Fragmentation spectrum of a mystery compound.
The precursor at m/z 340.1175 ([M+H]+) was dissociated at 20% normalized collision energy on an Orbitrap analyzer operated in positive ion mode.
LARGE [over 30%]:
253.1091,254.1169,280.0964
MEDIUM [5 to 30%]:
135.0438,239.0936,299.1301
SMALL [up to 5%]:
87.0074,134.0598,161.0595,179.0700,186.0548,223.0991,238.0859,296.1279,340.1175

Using [M+H]+, the arithmetic 340.1175 - 1.0073 gives 339.1102 Da for M.
34 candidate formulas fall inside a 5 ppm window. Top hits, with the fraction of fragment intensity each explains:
C9H15F2N7O5 -0.1 ppm, 96%
C14H18ClN5O3 +1.2 ppm, 95%
C19H17NO5 -1.3 ppm, 96%
C13H18N5O4P +1.7 ppm, 95%
C12H14FN7O4 +3.2 ppm, 95%
Equal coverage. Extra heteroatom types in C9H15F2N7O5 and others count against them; C19H17NO5 stands (-1.3 ppm, RDBE 12).
Top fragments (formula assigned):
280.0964 C17H14NO3+, loss of acetic acid (C2H4O2)
254.1169 C16H16NO2+, loss of C3H2O3
239.0936 C15H13NO2+, loss of C4H5O3
Verdict: mofezolac, formula C19H17NO5, SMILES COc1ccc(-c2noc(CC(=O)O)c2-c2ccc(OC)cc2)cc1.
What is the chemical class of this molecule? Phenol ethers / Anisoles
